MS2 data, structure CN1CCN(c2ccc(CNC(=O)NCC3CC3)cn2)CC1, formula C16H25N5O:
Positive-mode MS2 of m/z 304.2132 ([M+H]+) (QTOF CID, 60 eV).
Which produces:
strong (>30%): 176.0824 [C9H10N3O+] 134.0841 [C8H10N2+] 107.0611 [C6H7N2+]
medium (5-30%): 135.0916 [C8H11N2+] 133.0406 [C7H5N2O+] 133.0763 [C8H9N2+] 106.0651 105.0450 [C6H5N2+] 92.0500 [C6H6N+] 119.0604 [C7H7N2+] 121.0765 [C7H9N2+] 120.0690 [C7H8N2+] 95.0615 [C5H7N2+] 132.0688 [C8H8N2+] 174.0676 [C9H8N3O+]
CCS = 184.3
